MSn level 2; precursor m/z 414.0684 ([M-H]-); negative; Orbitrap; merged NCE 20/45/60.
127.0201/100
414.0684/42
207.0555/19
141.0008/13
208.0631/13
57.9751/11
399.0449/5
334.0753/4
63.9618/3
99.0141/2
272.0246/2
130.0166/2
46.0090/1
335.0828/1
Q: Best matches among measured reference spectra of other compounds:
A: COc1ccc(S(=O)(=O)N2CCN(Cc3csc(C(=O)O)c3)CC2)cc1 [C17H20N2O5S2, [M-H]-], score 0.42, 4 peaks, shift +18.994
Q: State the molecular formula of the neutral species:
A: C18H17N5O3S2
Q: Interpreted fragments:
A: 399.0449 C17H13N5O3S2-; 141.0008 C6H5O2S-
Q: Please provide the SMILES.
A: CCc1nnc2sc(-c3ccc(OC)c(NS(=O)(=O)c4ccccc4)c3)nn12
